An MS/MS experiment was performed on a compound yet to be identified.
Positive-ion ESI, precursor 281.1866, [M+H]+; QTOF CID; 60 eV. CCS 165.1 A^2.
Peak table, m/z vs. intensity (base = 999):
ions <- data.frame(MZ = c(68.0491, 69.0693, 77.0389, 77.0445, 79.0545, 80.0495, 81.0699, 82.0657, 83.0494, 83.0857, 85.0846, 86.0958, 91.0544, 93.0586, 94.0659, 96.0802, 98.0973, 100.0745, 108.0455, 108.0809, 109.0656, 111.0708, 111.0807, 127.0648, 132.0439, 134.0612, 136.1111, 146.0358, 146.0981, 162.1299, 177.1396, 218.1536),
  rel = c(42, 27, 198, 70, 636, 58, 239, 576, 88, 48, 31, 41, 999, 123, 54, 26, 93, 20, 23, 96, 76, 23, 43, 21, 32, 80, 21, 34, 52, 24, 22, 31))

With [M+H]+ as the ion type, we get M = 281.1866 - 1.0073 = 280.1793.
13 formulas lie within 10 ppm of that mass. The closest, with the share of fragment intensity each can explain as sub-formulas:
C15H24N2O3 +2.3 ppm, 94%
C9H25N6O2P +5.9 ppm, 39%
C13H21FN6 -6.6 ppm, 91%
m/z 134.0612 cannot arise from C13H21FN6, but from C15H24N2O3 it is readily C8H8NO+.
Record: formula C15H24N2O3; mass accuracy +2.3 ppm; RDBE 5; chosen by fragment support.
Working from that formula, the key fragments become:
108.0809 C7H10N+, loss of C8H15NO3
93.0586 C6H7N+, loss of C9H18NO3
91.0544 C7H7+, loss of C8H18N2O3
82.0657 C5H8N+, loss of C10H17NO3
81.0699 C6H9+, loss of C9H16N2O3
79.0545 C6H7+, loss of C9H18N2O3
77.0389 C6H5+, loss of C9H20N2O3
The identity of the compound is CCC1(CC)CC(=O)N(CC2CCNC(=O)CC2)C1=O, formula C15H24N2O3.
